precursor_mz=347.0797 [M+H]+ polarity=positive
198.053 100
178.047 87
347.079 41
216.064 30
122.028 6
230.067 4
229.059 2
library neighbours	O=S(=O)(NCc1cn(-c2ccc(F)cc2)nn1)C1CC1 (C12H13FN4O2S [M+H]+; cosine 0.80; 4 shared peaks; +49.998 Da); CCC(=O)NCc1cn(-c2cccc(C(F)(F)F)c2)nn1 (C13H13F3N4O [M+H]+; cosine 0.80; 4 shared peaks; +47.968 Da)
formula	C13H13F3N4O2S
fragments	122.028 C3H8NO2S+
name	N-({1-[2-(trifluoromethyl)phenyl]-1H-1,2,3-triazol-4-yl}methyl)cyclopropanesulfonamide
smiles	O=S(=O)(NCc1cn(-c2ccccc2C(F)(F)F)nn1)C1CC1
instrument	Bruker timsTOF Pro 2
collision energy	20 eV
ccs	171.6
